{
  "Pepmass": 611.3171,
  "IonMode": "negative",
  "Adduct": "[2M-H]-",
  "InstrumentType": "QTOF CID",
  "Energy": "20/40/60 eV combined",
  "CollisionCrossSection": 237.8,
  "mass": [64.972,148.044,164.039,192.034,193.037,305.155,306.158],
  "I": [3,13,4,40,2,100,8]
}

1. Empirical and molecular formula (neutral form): C13H26N2O4S
2. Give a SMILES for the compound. CCC(C)C(NS(=O)(=O)N(C)C1CCCCC1)C(=O)O
